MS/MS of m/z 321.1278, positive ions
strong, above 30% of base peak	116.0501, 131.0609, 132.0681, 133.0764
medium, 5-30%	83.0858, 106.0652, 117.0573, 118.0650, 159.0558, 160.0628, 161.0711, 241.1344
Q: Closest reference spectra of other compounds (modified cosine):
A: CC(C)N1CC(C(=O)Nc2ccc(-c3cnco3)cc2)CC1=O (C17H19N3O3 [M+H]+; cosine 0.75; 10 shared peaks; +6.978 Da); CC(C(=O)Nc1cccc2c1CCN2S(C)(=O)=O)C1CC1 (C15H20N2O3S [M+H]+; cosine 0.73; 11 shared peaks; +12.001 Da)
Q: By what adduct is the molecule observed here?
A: [M+H]+
Q: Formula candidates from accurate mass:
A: C8H22ClFN6O2S (+2.4 ppm), C16H20N2O3S (+3.3 ppm), C8H16F4N6O3 (-4.6 ppm); 56 CHNOPSFCl formulas within 10 ppm
Q: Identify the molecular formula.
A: C16H20N2O3S
Q: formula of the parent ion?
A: C16H21N2O3S+
Q: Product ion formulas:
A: 159.0558 C9H7N2O+; 133.0764 C8H9N2+; 132.0681 C8H8N2+; 131.0609 C8H7N2+; 116.0501 C8H6N+
Q: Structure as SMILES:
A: CS(=O)(=O)N1CCc2c(NC(=O)CC3C=CCC3)cccc21
Q: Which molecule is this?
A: 2-(cyclopent-2-en-1-yl)-N-(1-methanesulfonyl-2,3-dihydro-1H-indol-4-yl)acetamide
Q: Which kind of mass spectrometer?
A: Bruker timsTOF Pro 2
Q: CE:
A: 40 eV
Q: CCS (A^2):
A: 177.9
